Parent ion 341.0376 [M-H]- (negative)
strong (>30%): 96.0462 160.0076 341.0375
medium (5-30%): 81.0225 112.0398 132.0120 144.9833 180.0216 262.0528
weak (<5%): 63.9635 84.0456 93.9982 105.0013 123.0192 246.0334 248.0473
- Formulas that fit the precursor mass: C21H11O3P (+0.9 ppm), C14H15ClN2O4S (+2.3 ppm), C13H10N8S2 (-6.2 ppm), C17H11FN2O3S (-7.5 ppm); 133 CHNOPSFCl formulas within 10 ppm
- Which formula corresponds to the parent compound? C14H15ClN2O4S
- Precursor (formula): C14H14ClN2O4S-
- MS2 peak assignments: 262.0528 C13H12NO3S-; 180.0216 C9H7ClNO-; 160.0076 C5H6NO3S-
- m/z 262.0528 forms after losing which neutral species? CH2ClNO
- Resolved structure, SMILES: CNS(=O)(=O)c1ccc(C(=O)NC(C)c2ccc(Cl)cc2)o1
- Which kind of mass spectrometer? Bruker timsTOF Pro 2
- Collision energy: 20 eV
- Collision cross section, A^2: 185.5
